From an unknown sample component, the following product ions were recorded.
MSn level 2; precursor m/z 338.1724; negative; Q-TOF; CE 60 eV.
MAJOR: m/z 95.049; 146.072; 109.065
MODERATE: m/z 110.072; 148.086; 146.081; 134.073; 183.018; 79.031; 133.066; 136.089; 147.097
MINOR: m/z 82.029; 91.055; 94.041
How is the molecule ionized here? [M-H]-
MolecularFormula: C17H21N7O
Annotated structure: CCc1nnc2n1CC(NC(=O)c1cnc3c(c1)c(C)nn3C)CC2
